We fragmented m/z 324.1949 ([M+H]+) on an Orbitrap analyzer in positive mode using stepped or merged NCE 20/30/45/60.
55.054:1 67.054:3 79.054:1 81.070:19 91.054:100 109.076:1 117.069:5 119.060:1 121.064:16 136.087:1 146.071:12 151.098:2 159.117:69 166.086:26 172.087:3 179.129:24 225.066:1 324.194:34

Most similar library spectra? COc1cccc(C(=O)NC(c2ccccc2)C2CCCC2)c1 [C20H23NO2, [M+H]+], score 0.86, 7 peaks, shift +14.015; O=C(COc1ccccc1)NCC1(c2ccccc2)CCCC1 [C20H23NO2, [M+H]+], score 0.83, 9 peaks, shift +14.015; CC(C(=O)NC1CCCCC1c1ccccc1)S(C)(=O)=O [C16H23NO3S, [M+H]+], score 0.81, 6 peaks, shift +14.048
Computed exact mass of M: 323.1885
Assigned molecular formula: C21H25NO2
Fragment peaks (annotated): 166.086 C9H12NO2+; 159.117 C12H15+; 91.054 C7H7+
